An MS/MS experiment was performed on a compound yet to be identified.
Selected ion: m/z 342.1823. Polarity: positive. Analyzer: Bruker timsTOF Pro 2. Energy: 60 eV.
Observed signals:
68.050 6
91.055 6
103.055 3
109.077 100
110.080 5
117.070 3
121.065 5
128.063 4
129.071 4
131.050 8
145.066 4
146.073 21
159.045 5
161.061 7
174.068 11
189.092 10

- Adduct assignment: [M+H]+
- Anyone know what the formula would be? C19H23N3O3
- Which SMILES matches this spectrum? COc1ccc2oc(C(C)NC(=O)Cc3c(C)n[nH]c3C)c(C)c2c1
